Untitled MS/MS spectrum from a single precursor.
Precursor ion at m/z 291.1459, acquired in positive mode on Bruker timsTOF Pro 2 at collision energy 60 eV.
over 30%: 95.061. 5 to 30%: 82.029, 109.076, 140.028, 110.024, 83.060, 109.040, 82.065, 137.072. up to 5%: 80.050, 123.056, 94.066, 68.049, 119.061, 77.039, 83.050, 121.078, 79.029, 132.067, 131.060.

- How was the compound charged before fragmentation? [M+H]+
- What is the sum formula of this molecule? C14H18N4O3
- SMILES: Cc1cc(C(=O)NC2CCCOC2c2cnn(C)c2)on1
